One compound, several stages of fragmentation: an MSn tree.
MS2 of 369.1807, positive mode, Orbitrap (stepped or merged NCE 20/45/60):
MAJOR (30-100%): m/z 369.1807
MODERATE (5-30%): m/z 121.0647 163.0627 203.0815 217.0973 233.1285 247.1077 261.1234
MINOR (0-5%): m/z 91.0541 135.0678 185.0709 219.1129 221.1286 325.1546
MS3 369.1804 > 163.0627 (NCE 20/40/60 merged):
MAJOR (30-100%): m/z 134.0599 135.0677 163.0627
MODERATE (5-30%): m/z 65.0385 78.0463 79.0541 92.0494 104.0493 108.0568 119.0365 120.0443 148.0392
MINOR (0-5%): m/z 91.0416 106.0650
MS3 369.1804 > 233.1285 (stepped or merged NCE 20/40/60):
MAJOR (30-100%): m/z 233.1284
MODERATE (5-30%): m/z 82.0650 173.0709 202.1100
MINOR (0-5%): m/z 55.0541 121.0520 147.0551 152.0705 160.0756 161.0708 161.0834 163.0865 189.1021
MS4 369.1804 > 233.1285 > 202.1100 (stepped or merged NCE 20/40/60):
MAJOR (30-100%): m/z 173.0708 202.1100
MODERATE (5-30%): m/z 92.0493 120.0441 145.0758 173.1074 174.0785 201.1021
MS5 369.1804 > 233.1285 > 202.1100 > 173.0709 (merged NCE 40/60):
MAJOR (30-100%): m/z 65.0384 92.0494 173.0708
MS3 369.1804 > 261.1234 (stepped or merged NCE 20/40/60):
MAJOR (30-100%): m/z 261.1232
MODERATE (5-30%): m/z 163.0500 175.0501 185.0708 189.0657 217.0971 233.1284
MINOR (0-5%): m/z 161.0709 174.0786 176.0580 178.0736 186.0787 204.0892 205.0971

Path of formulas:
C21H25N2O4+ -(C12H16NO2)-> C9H9NO2+
C21H25N2O4+ -(C8H8O2)-> C13H17N2O2+ -(CH3O)-> C12H14N2O+ -(C2H5)-> C10H9N2O+
C21H25N2O4+ -(C7H8O)-> C14H17N2O3+
1. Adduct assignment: [M+H]+
2. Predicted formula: C21H24N2O4
3. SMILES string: COc1cc(NC(=O)COc2cccc(C)c2)ccc1N1CCCCC1=O
